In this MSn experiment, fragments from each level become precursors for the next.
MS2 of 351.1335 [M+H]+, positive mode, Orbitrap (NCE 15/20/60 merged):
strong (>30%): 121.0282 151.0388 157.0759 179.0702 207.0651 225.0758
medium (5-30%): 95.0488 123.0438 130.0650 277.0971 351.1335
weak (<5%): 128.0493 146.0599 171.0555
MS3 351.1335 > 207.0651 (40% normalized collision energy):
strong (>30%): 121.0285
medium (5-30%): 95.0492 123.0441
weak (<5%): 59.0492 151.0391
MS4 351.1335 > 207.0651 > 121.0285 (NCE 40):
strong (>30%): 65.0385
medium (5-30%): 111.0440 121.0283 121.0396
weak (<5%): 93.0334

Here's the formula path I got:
C20H19N2O4+ -(C9H8N2)-> C11H11O4+ -(C4H6O2)-> C7H5O2+
Anyone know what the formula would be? C20H18N2O4. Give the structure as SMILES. CCOC(=O)COc1ccccc1C(=O)c1cnn(-c2ccccc2)c1.
